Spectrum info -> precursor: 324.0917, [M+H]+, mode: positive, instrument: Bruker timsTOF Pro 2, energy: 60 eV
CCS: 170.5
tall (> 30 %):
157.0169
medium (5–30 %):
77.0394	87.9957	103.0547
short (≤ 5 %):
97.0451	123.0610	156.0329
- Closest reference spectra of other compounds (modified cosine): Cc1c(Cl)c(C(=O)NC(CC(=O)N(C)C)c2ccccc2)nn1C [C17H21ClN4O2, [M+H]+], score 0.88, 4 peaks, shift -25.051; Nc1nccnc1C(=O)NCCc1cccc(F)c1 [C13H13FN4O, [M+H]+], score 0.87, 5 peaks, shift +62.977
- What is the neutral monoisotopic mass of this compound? 323.0837
- Formulas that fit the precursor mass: C15H15ClFN3O2 (+2.3 ppm), C13H14FN5O2S (-2.5 ppm), C11H17NO10 (-2.5 ppm); 66 CHNOPSFCl formulas within 10 ppm
- Best-fit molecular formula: C15H15ClFN3O2
- Annotate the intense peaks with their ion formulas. 157.0169 C6H6ClN2O+; 103.0547 C8H7+
- Equivalents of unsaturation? 9
- Structural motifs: amide, benzene ring, pyrazole, aryl fluoride, aryl chloride
- Can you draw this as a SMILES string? Cc1c(Cl)c(C(=O)NC2COc3ccc(F)cc3C2)nn1C
- Library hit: 4-chloro-N-(6-fluoro-3,4-dihydro-2H-1-benzopyran-3-yl)-1,5-dimethyl-1H-pyrazole-3-carboxamide
